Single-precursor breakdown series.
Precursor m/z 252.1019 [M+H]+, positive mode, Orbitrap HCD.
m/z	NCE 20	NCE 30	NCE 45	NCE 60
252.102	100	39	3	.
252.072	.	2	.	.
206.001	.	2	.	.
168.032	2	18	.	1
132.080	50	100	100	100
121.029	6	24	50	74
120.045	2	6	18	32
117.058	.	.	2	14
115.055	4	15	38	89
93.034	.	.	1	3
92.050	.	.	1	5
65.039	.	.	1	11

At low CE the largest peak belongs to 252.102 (C16H14NO2+); by high CE, 132.080 (C9H10N+) is largest.
Q: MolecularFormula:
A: C16H13NO2
Q: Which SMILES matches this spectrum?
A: Oc1ccccc1C1=NC2c3ccccc3CC2O1
